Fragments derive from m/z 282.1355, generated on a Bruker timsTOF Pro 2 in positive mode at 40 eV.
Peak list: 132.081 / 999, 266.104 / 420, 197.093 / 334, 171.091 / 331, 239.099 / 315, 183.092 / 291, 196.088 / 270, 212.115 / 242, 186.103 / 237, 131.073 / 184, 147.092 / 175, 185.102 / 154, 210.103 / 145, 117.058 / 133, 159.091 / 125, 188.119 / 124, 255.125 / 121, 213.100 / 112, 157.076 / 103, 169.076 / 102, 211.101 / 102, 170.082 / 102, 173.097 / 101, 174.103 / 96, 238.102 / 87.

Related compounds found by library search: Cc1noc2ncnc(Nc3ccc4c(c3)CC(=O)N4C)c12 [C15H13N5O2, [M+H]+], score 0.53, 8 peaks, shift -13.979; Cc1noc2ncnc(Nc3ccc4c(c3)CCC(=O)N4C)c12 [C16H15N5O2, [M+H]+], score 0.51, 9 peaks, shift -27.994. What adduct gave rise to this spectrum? [M+H]+. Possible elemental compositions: C15H15N5O (+2.0 ppm), C11H20FNO6 (+2.7 ppm), C13H20N3O2P (-3.9 ppm), C14H20ClN3O (-4.5 ppm); 18 CHNOPSFCl formulas within 10 ppm. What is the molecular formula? C15H15N5O. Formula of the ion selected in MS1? C15H16N5O+. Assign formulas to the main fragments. 266.104 C14H12N5O+, 255.125 C14H15N4O+, 147.092 C9H11N2+, 132.081 C9H10N+, 131.073 C9H9N+, 117.058 C8H7N+. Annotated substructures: aniline nitrogen, benzene ring, pyrimidine. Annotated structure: C1CN(C)c2cc(Nc3ncnc4onc(C)c34)ccc21. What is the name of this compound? 1-methyl-N-{3-methyl-[1,2]oxazolo[5,4-d]pyrimidin-4-yl}-2,3-dihydro-1H-indol-6-amine.
